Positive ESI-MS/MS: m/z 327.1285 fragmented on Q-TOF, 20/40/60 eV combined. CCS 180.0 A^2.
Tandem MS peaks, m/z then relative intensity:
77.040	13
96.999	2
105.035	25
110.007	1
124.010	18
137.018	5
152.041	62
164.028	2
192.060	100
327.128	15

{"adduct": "[M+H]+", "diagnostic_ions": "105.035 = benzoyl, 77.040 = phenyl", "formula": "C17H18N4OS", "groups": "amide; benzene ring; pyrazole; thiazole", "smiles": "CCn1cc(-c2csc(CN(C)C(=O)c3ccccc3)n2)cn1"}
